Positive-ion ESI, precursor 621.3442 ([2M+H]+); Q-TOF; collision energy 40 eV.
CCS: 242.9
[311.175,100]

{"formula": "C19H22N2O2", "rdbe": "10"}
